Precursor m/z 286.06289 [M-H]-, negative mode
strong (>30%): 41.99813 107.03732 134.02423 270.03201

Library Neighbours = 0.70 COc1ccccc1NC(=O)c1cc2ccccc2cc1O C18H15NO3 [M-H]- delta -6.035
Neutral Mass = 287.0713
Formula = C16H14ClNO2
Diagnostic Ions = 41.99813 = cyanate
Smiles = COc1cccc(NC(=O)C=Cc2ccc(Cl)cc2)c1
Instrument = Orbitrap ID-X
Collision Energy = NCE 60
